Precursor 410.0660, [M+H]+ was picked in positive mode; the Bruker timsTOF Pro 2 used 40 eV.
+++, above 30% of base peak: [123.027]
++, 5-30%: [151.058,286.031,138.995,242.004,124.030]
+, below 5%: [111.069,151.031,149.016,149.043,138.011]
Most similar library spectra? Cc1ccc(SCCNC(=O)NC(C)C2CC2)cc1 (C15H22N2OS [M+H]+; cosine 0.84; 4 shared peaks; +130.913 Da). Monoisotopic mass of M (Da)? 409.0573. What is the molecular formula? C19H20ClNO3S2. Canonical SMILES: c1cc(S(=O)(=O)C2(C(=O)NCCSc3ccc(C)cc3)CC2)ccc1Cl.
